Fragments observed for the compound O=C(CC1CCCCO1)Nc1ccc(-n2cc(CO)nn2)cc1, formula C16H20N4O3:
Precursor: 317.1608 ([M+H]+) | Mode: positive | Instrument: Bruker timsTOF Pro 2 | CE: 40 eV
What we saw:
strong (>30%): 145.0762 143.0607 [C9H7N2+] 85.0652 [C5H9O+]
medium (5-30%): 171.0548 128.0498 [C9H6N+] 118.0653 [C8H8N+] 116.0498 [C8H6N+] 67.0547 [C5H7+]
Collision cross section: 186.3
